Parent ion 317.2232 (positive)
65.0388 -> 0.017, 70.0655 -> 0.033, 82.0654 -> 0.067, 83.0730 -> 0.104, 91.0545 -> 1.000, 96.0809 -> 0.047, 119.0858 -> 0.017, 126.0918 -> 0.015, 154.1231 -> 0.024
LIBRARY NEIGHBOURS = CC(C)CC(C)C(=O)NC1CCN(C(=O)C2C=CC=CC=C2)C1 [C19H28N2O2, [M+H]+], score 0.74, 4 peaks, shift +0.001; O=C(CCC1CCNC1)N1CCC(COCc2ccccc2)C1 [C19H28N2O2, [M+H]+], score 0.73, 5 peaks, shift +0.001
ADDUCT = [M+H]+
NEUTRAL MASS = 316.2151
FORMULA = C19H28N2O2
PRECURSOR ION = C19H29N2O2+
SMILES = CCC(C(=O)NC1CCN(C2CCOC2)CC1)c1ccccc1
INSTRUMENT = Bruker timsTOF Pro 2
COLLISION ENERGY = 60 eV
CCS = 179.0
